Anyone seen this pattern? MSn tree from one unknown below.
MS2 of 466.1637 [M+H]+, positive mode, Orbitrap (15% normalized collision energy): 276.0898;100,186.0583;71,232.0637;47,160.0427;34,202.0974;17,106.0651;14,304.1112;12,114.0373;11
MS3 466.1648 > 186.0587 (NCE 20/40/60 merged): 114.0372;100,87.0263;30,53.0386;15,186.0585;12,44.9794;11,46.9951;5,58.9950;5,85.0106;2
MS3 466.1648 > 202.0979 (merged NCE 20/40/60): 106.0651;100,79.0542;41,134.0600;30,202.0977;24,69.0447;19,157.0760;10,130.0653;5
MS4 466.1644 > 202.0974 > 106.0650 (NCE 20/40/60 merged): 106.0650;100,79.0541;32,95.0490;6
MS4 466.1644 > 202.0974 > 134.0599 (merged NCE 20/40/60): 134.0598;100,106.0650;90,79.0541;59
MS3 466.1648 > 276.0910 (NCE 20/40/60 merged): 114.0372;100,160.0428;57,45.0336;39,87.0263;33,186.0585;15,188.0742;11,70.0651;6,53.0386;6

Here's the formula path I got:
C21H28N3O7S+ -(C13H16N2O5)-> C8H12NO2S+
C21H28N3O7S+ -(C10H16O6S)-> C11H12N3O+ -(C4H4N2O)-> C7H8N+
C21H28N3O7S+ -(C10H16O6S)-> C11H12N3O+ -(C3H4N2)-> C8H8NO+
C21H28N3O7S+ -(C10H10N2O2)-> C11H18NO5S+
- Best-fit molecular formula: C21H27N3O7S
- Into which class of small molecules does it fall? Beta lactams
- Identify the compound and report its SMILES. CCOC(=O)OC(C)OC(=O)C1N2C(=O)C(NC(=O)C(N)c3ccccc3)C2SC1(C)C
- What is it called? bacampicillin
